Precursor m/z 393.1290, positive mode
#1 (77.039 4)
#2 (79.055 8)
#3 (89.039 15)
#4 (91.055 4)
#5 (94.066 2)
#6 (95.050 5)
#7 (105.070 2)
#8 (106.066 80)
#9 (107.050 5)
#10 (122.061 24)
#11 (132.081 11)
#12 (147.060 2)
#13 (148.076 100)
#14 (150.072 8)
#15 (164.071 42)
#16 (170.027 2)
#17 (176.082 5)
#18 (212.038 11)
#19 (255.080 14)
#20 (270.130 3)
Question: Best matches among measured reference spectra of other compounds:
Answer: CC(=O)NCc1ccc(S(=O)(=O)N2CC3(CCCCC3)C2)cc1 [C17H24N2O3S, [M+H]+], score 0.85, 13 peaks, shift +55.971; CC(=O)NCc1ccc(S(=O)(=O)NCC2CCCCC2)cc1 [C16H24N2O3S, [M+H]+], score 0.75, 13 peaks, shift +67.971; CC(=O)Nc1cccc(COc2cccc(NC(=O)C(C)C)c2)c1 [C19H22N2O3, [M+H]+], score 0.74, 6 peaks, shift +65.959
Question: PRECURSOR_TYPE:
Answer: [M+H]+
Question: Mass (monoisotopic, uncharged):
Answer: 392.1206
Question: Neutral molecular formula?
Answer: C19H21FN2O4S
Question: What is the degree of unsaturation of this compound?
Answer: 10
Question: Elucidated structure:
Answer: CC(=O)NCc1ccc(S(=O)(=O)N2CCOCC2c2cccc(F)c2)cc1
Question: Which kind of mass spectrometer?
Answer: Bruker timsTOF Pro 2
Question: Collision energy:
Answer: 40 eV
Question: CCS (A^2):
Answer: 189.6
